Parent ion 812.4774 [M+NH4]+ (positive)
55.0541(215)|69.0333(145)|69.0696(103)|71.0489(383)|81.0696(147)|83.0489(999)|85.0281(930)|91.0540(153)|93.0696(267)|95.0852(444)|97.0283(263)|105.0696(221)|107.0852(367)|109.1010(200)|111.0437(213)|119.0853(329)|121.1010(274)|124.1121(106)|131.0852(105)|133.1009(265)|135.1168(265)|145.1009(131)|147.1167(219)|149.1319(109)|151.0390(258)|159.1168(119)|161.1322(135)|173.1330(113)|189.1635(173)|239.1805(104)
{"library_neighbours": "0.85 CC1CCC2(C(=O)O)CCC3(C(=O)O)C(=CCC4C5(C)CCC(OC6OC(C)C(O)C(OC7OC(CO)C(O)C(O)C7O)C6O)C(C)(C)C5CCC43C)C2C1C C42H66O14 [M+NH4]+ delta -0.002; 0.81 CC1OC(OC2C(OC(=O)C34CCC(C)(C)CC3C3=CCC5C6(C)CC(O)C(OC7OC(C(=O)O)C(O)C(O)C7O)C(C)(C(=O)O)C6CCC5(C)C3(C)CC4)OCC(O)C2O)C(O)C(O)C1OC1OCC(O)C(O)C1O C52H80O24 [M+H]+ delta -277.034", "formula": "C42H66O14", "smiles": "C1CC(C)C(C)C2C3=CCC4C5(C)CCC(OC6OC(C)C(OC7OC(CO)C(O)C(O)C7O)C(O)C6O)C(C)(C)C5CCC4(C)C3(C(=O)O)CCC12C(=O)O", "main_family": "Rubiaceae", "instrument": "Orbitrap ID-X", "collision_energy": "60% (normalized)"}
